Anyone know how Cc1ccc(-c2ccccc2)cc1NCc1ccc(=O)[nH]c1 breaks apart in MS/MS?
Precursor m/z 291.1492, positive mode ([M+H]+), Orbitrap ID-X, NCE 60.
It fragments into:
strong (>30%): 80.0492 108.0442 109.0520
medium (5-30%): 53.0384 96.0442 169.0885 184.1120
weak (<5%): 181.0885
